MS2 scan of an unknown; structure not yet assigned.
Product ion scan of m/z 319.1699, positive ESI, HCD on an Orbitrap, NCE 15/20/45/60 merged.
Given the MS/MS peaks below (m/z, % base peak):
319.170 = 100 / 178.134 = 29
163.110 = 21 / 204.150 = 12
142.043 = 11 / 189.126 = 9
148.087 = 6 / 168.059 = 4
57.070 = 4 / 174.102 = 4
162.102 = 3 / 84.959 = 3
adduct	[M+H]+
formula	C15H22N6S
smiles	Cc1nnc(N2CCN(c3ccc(C(C)(C)C)nn3)CC2)s1
